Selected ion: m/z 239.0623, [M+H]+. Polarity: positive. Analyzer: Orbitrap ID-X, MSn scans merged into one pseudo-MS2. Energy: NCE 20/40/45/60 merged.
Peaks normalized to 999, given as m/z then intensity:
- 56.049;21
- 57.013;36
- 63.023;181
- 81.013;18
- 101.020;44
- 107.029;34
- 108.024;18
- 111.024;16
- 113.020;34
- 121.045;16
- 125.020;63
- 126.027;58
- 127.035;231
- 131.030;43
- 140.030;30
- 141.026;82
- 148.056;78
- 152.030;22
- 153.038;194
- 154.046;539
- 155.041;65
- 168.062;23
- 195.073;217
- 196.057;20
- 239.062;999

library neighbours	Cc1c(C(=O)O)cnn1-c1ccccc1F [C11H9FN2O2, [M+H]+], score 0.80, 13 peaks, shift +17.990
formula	C11H8F2N2O2
fragments	195.073 C10H9F2N2+; 113.020 C6H3F2+
neutral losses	CO2 (carbon dioxide) to 195.073
smiles	Cc1c(C(=O)O)cnn1-c1ccc(F)cc1F
name	1-(2,4-difluorophenyl)-5-methyl-1H-pyrazole-4-carboxylic acid
